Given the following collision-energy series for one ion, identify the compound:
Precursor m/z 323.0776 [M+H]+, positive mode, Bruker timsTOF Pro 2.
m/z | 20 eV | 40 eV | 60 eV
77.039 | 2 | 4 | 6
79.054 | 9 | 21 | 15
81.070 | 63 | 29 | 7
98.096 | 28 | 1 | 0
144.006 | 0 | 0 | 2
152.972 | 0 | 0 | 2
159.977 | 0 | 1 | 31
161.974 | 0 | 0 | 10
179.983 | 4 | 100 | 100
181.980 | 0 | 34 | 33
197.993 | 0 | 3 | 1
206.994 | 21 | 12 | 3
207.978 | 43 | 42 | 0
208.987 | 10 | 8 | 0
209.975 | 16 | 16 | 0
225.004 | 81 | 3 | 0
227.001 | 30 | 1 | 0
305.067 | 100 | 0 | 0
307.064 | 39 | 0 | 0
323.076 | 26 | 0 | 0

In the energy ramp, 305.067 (C13H13ClF3N2O+) starts as the base peak and 179.983 (C6H2ClF3N+) ends as it.
Fragments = 305.067 C13H13ClF3N2O+, 225.004 C7H5ClF3N2O+, 207.978 C7H2ClF3NO+, 206.994 C7H3ClF3N2+, 179.983 C6H2ClF3N+, 98.096 C6H12N+, 81.070 C6H9+, 79.054 C6H7+
Formula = C13H14ClF3N2O2
Smiles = O=C(NC(CO)C1CCC1)c1ncc(C(F)(F)F)cc1Cl
